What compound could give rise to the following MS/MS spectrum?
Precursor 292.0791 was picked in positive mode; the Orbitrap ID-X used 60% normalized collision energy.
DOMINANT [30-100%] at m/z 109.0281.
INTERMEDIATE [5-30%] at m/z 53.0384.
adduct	[M+H]+
formula	C12H12F3NO4
groups	carboxylic acid, amide, pyrrolidine, furan, trifluoromethyl
smiles	Cc1ccc(C(=O)N2CCC(C(=O)O)(C(F)(F)F)C2)o1
